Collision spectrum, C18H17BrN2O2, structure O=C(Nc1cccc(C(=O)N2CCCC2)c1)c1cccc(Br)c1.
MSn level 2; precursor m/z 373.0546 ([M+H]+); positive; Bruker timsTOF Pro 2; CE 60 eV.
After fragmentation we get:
- large (>30%): 154.9497, 182.9450
- medium (5-30%): 167.0738, 168.0595, 195.0688
- small (<5%): 177.0577, 255.9752
CCS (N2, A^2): 186.6
